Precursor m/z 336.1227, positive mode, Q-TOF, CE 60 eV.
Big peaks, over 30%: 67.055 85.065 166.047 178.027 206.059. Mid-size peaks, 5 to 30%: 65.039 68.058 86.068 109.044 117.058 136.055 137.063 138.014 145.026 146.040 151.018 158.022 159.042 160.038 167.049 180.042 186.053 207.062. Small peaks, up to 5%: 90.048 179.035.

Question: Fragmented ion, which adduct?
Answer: [M+H]+
Question: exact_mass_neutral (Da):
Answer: 335.1145
Question: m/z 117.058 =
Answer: C8H7N+
Question: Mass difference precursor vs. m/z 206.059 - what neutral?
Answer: C6H10O3
Question: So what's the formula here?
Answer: C15H17F4NO3
Question: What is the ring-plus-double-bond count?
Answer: 6
Question: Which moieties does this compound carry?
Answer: amide, benzene ring, trifluoromethyl, aryl fluoride
Question: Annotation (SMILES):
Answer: CC(OCC1CCCO1)C(=O)Nc1cc(C(F)(F)F)ccc1F
